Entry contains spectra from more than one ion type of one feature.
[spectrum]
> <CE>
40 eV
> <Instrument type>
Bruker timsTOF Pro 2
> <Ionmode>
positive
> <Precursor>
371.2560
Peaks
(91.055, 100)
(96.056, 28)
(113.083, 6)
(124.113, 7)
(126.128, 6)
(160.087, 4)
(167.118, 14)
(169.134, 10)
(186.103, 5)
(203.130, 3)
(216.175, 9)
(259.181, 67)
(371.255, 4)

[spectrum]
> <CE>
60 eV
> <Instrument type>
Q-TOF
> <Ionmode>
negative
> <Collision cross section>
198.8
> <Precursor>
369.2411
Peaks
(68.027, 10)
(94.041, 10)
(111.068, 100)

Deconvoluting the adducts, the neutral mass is 370.2487 from 371.2560 as [M+H]+; 370.2484 from 369.2411 as [M-H]-.
Elemental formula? C20H30N6O. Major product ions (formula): from the [M+H]+ precursor, 259.181 C16H23N2O+, 169.134 C9H17N2O+, 167.118 C9H15N2O+, 96.056 C4H6N3+, 91.055 C7H7+. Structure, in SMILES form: CCC1(CNC(=O)NC(C)c2nc[nH]n2)CCN(Cc2ccccc2)CC1.
